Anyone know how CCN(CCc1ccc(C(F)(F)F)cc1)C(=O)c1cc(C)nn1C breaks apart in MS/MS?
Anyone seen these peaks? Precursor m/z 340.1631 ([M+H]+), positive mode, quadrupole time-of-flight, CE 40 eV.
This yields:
SMALL PEAKS (up to 5%) at m/z 97.077 [C5H9N2+] 180.114 [C9H14N3O+] 96.069 [C5H8N2+] 81.045 [C4H5N2+].
MID-SIZE PEAKS (5 to 30%) at m/z 340.164 [C17H21F3N3O+] 109.077.
BIG PEAKS (over 30%) at m/z 123.056 [C6H7N2O+] 153.052 173.058 [C9H8F3+] 133.046.
CCS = 169.2
